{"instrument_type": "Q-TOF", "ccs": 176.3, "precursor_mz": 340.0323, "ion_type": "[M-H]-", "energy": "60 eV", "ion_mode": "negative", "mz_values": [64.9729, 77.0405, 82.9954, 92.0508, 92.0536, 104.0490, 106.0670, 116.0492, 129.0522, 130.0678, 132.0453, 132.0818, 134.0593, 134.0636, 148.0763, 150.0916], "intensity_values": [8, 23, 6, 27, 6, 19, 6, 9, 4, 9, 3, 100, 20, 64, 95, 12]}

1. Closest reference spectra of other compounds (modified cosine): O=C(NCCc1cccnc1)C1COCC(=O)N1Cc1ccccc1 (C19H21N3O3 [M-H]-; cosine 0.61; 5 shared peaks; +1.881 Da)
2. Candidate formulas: C10H12FNO11 (+0.4 ppm), C14H15NO5S2 (+1.2 ppm), C9H10F3N5O4S (-2.9 ppm), C17H6F3N3O2 (-4.8 ppm); 105 CHNOPSFCl formulas within 10 ppm
3. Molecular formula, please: C14H15NO5S2
4. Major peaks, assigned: 148.0763 C9H10NO-, 132.0818 C9H10N-, 92.0508 C6H6N-
5. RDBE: 8
6. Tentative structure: CC(O)CN(c1ccccc1)S(=O)(=O)c1cc(C(=O)O)cs1
